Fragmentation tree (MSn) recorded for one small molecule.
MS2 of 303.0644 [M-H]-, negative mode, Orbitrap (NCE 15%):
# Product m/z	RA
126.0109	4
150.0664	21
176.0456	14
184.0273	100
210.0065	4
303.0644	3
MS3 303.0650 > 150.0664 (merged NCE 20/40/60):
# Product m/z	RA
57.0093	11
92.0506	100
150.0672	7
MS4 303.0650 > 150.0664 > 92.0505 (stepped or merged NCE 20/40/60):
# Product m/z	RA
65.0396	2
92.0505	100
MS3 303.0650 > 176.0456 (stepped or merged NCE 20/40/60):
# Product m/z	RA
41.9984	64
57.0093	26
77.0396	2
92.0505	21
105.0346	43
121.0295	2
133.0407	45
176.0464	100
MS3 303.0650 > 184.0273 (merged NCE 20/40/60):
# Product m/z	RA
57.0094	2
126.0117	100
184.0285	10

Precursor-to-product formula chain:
C14H12ClN4O2- -(C7H4ClNO)-> C7H8N3O- -(CH2N2O)-> C6H6N-
C14H12ClN4O2- -(C6H6ClN)-> C8H6N3O2-
C14H12ClN4O2- -(C7H5NO)-> C7H7ClN3O-
What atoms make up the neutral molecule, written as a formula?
C14H13ClN4O2
Name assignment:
N-(4-chlorophenyl)-N'-phenylhydrazine-1,2-dicarboxamide
Proposed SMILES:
N(NC(=O)Nc1ccc(Cl)cc1)C(=O)Nc1ccccc1
